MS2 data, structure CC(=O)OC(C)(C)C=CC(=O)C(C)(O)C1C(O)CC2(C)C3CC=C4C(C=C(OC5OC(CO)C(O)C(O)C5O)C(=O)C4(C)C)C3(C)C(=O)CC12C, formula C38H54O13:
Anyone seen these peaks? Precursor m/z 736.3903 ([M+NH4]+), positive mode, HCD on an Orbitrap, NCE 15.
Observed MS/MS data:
major, over 30%	497.289 [C30H41O6+]
moderate, 5 to 30%	461.269 [C30H37O4+] 479.279 [C30H39O5+]
